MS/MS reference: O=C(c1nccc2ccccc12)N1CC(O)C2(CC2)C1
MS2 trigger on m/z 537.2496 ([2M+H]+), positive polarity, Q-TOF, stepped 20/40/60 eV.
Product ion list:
[269.1292,100.0] = C16H17N2O2+ | [251.1196,37.6] = C16H15N2O+ | [128.0505,15.8] = C9H6N+ | [185.0713,6.4] = C11H9N2O+ | [223.1243,4.7] = C15H15N2+ | [122.0614,3.7] = C7H8NO+ | [156.0459,3.3] = C10H6NO+ | [174.0559,3.1] | [233.1101,2.0]
Collision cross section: 225.6
